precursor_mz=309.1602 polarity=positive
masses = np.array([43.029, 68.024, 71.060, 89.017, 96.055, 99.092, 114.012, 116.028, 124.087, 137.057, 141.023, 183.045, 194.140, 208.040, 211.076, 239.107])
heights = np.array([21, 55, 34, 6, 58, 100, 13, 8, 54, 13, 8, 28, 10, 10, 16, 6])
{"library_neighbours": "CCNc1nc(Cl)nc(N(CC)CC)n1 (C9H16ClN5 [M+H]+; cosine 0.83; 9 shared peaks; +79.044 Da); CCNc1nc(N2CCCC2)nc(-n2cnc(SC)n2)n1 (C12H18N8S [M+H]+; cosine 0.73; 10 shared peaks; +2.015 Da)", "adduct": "[M+H]+", "neutral_mass": "308.1532", "candidate_formulas": "C12H20N8S (-0.8 ppm), C19H20N2O2 (+1.4 ppm), C9H18F2N8O2 (+2.7 ppm), C11H24N4O4S (+3.6 ppm), C14H21ClN6 (+4.2 ppm); 15 CHNOPSFCl formulas within 5 ppm", "formula": "C12H20N8S", "smiles": "CCNc1nc(N(CC)CC)nc(-n2cnc(SC)n2)n1", "name": "N2,N2,N4-TRIETHYL-6-[3-(METHYLSULFANYL)-1H-1,2,4-TRIAZOL-1-YL]-1,3,5-TRIAZINE-2,4-DIAMINE", "instrument": "Orbitrap ID-X", "collision_energy": "NCE 60%"}
